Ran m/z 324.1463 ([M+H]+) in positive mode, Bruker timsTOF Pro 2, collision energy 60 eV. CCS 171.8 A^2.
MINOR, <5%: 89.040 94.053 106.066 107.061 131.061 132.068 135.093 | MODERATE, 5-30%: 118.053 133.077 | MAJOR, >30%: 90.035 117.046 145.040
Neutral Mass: 323.1382
Precursor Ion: C17H18N5O2+
Fragments: 145.040 C8H5N2O+, 117.046 C7H5N2+, 90.035 C6H4N+
Formula: C17H17N5O2
Rdbe: 12
Groups: amide, pyrimidine
Smiles: O=C(NC1(c2ncccn2)CCOCC1)c1ccc2cccnn12
